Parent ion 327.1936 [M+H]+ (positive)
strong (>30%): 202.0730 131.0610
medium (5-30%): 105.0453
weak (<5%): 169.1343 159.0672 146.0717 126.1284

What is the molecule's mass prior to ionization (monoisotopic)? 326.1855. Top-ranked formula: C17H22N6O. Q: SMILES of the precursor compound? O=C(NCc1nnc(-c2ccncc2)[nH]1)N1CC2(CCCCC2)C1. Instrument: Bruker timsTOF Pro 2. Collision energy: 40 eV. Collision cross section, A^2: 193.0.
